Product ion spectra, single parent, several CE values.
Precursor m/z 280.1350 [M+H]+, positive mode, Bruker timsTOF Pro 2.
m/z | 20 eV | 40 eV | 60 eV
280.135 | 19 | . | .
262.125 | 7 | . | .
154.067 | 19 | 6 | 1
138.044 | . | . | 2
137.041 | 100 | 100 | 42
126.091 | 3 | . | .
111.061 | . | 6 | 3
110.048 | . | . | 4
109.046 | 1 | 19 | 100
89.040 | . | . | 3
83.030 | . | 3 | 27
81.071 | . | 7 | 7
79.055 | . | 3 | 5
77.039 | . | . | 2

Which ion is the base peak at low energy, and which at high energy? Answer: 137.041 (C8H6FO+) and 109.046 (C7H6F+), respectively.
Anyone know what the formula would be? C15H18FNO3
Structure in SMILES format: C1CC(C(=O)O)CCC1NC(=O)c1cc(C)ccc1F
